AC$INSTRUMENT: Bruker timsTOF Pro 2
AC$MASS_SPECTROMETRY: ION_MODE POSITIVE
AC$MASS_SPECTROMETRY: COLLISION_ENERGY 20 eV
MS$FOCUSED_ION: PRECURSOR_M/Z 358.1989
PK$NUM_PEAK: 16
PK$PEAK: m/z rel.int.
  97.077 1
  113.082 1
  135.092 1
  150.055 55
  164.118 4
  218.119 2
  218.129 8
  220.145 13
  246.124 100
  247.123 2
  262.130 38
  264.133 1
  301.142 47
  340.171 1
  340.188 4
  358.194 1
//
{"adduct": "[M+H]+", "formula": "C17H23N7O2", "fragments": "340.188 C17H22N7O+; 301.142 C14H17N6O2+; 262.130 C12H16N5O2+; 246.124 C13H16N3O2+; 220.145 C12H18N3O+; 218.129 C12H16N3O+; 164.118 C9H14N3+; 150.055 C8H8NO2+", "neutral_losses": "H2O (water) to 340.188", "smiles": "Cc1c(C2C(C(=O)NCc3ncn(C)n3)CC(=O)N2C2CC2)cnn1C"}
